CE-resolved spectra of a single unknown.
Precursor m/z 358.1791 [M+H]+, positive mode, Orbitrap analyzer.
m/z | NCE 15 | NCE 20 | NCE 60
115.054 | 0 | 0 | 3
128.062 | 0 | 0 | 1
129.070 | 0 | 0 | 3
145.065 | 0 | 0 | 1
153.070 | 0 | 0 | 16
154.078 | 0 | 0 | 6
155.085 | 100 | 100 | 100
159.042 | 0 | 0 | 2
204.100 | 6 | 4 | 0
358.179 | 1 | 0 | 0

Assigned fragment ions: 155.085 C12H11+; 153.070 C12H9+
Q: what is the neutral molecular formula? C22H22F3N
Structure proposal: CC(NCCCc1cccc(C(F)(F)F)c1)c1cccc2ccccc12
Compound: Cinacalcet
